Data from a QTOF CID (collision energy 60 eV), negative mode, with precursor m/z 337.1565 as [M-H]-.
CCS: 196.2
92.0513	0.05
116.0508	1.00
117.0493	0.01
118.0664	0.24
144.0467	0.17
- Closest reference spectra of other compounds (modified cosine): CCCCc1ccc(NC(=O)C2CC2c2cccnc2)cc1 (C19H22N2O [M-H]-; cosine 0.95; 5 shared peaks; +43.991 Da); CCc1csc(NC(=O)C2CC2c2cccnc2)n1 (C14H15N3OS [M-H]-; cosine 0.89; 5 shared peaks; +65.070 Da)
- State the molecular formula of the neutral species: C20H22N2O3
- Formula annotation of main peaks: 144.0467 C9H6NO-, 118.0664 C8H8N-, 116.0508 C8H6N-, 92.0513 C6H6N-
- Compute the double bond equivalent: 11
- Proposed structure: CCOC(=O)CCc1ccc(NC(=O)C2CC2c2cccnc2)cc1
